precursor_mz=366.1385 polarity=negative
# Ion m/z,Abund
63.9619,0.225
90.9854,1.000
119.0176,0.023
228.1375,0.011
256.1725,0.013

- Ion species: [M+HCOO]-
- Exact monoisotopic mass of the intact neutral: 321.1399
- Formula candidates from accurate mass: C7H19ClF3N9 (-0.3 ppm), C17H23NO3S (+1.3 ppm), C9H19F4N5O3 (-6.6 ppm), C9H20ClN9O2 (-7.9 ppm), C14H25Cl2N3O (+8.8 ppm); 34 CHNOPSFCl formulas within 10 ppm
- Suggest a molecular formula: C17H23NO3S
- Give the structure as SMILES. O=C(NC1CCC(c2ccccc2)CC1)C1CCS(=O)(=O)C1
- Instrument: Bruker timsTOF Pro 2
- CE: 60 eV
- Collision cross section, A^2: 187.9
